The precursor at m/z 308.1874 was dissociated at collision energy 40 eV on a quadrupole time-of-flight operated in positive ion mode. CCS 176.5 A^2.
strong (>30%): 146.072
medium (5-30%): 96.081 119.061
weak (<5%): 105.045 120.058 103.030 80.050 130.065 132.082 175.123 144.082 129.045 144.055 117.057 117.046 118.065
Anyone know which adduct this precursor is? [M+H]+. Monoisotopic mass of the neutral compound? 307.1797. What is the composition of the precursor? C18H22N5+. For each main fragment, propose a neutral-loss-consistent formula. 146.072 C8H8N3+; 120.058 C6H6N3+; 119.061 C7H7N2+; 105.045 C6H5N2+; 103.030 C6H3N2+; 96.081 C6H10N+; 80.050 C5H6N+. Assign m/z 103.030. C6H3N2+. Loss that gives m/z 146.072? C10H14N2. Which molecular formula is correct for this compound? C18H21N5. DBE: 11. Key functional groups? tertiary amine, aniline nitrogen, nitrile, pyridine, pyrrolidine. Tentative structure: CN(CC1CCN(C)C1c1cccnc1)c1ccc(C#N)cn1.
